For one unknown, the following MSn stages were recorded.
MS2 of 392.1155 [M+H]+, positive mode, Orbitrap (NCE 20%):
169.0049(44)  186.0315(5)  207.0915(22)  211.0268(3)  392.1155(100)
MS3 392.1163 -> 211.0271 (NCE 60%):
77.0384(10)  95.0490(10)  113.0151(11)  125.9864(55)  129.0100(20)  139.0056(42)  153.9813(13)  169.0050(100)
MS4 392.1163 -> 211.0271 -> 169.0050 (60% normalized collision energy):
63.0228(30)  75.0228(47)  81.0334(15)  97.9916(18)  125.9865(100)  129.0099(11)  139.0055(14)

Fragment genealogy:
C22H19ClN3O2+ -(C13H11N)-> C9H8ClN2O2+ -(CH2N2)-> C8H6ClO2+
{"formula": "C22H18ClN3O2", "smiles": "O(C)c1ccc(Cl)cc1C(=O)NN=Cc1ccc2c(c1)c1ccccc1n2C"}
